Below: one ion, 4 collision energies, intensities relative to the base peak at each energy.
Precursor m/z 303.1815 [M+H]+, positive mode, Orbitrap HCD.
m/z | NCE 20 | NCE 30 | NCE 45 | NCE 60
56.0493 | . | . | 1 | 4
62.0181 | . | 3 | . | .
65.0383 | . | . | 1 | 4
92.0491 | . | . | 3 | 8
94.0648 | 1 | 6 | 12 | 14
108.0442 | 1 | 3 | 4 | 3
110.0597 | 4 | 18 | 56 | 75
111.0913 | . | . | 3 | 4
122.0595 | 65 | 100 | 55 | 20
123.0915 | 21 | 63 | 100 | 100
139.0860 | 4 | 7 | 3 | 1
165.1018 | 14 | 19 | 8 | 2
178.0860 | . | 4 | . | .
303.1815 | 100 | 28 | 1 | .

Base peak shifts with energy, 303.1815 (C16H23N4O2+) first, then 123.0915 (C7H11N2+) at the top of the ramp.
Question: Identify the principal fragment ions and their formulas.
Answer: 165.1018 C9H13N2O+, 123.0915 C7H11N2+, 122.0595 C7H8NO+, 110.0597 C6H8NO+, 94.0648 C6H8N+
Question: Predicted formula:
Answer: C16H22N4O2
Question: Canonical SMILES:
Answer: COc1ncccc1CNC(=O)CCc1c(C)nn(C)c1C
Question: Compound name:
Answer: N-[(2-METHOXYPYRIDIN-3-YL)METHYL]-3-(1,3,5-TRIMETHYL-1H-PYRAZOL-4-YL)PROPANAMIDE
